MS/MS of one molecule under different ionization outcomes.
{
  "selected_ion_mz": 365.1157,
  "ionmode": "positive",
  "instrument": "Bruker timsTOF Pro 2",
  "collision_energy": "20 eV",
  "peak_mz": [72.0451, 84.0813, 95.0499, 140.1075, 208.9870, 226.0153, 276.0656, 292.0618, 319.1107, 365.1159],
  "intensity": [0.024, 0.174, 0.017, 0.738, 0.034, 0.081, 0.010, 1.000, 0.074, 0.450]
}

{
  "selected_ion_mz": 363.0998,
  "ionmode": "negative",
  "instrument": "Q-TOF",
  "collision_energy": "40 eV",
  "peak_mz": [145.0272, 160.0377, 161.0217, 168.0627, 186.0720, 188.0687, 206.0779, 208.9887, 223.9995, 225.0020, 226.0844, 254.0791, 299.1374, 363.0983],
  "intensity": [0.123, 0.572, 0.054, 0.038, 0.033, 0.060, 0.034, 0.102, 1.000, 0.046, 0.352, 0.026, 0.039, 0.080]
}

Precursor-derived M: 364.1084 from 365.1157 as [M+H]+, 364.1071 from 363.0998 as [M-H]-.
State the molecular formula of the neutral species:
C15H19F3N2O3S
Determine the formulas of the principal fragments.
from the [M-H]- precursor, 223.9995 C7H5F3NO2S-, 208.9887 C7H4F3O2S-, 145.0272 C7H4F3-
Molecular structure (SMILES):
CCNC(=O)C1(NS(=O)(=O)c2ccc(C(F)(F)F)cc2)CCCC1
